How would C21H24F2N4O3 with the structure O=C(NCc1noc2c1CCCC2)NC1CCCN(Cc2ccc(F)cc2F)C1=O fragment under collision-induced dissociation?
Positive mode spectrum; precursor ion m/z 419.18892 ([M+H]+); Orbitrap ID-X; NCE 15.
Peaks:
```
[153.10229, 51]
[241.11497, 100]
[267.09430, 6]
[419.18921, 8]
```
